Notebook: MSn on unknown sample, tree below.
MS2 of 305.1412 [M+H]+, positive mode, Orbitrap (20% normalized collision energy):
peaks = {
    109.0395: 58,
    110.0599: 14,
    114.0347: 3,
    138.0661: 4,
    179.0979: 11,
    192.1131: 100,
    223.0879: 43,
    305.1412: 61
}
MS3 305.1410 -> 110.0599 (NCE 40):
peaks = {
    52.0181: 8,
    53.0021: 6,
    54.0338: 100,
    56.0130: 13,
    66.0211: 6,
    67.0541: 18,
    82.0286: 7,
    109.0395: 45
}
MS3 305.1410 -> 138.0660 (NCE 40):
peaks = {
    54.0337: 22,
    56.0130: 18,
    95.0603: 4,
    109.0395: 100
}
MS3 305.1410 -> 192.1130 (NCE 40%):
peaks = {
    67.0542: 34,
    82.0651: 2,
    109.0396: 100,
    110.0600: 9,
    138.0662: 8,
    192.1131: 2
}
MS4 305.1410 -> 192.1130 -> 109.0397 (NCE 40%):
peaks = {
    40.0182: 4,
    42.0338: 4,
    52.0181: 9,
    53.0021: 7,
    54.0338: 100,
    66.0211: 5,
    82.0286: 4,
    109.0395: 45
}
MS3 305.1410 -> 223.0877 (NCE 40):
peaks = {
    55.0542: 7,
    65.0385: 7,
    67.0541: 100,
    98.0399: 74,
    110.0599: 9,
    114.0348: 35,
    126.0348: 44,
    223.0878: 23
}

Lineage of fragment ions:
C15H18FN4O2+ -(C9H10FN3O)-> C6H8NO+
C15H18FN4O2+ -(C9H10FNO)-> C6H8N3O+
C15H18FN4O2+ -(C5H4FNO)-> C10H14N3O+ -(C5H9N)-> C5H5N2O+
C15H18FN4O2+ -(C4H6N2)-> C11H12FN2O2+
What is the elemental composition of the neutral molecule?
C15H17FN4O2
Give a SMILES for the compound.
Cn1nccc1C(=O)N1CCC(COc2ccc(F)cn2)C1
